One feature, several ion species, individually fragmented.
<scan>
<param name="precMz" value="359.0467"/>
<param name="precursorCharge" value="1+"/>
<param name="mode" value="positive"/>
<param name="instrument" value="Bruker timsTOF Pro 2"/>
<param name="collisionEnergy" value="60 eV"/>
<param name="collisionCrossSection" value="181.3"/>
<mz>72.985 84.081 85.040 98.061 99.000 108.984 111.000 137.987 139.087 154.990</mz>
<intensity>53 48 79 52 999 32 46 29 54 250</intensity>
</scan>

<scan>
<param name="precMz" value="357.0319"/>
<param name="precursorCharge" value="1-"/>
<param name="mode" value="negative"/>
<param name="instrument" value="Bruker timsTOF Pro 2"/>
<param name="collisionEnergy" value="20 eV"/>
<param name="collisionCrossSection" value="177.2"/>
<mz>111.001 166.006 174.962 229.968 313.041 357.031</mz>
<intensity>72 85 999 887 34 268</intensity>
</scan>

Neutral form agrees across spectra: 358.0394 from 359.0467 as [M+H]+, 358.0392 from 357.0319 as [M-H]-.
Identify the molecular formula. C14H15ClN2O5S. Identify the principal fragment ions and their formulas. from the [M-H]- precursor, 313.041 C13H14ClN2O3S-, 229.968 C8H5ClNO3S-, 174.962 C6H4ClO2S-, 111.001 C6H4Cl-. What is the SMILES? O=C(O)c1ccc(S(=O)(=O)N2CC(=O)N(CC3CC3)C2)c(Cl)c1.
